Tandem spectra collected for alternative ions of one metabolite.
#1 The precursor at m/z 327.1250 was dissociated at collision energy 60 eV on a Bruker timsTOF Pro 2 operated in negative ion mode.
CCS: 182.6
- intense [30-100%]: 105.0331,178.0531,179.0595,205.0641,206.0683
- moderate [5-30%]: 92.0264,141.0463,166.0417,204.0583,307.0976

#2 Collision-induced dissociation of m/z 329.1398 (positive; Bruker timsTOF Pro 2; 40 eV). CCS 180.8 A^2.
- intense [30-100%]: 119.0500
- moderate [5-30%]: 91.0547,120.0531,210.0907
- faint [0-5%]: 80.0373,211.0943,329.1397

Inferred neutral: 328.1323 from 327.1250 as [M-H]-, 328.1325 from 329.1398 as [M+H]+
{"formula": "C20H16N4O", "fragments": "from the [M+H]+ precursor, 119.0500 C8H7O+, 91.0547 C7H7+", "smiles": "Cc1ccc(C(=O)Nc2c(-c3ccccc3)nc3ncccn23)cc1"}
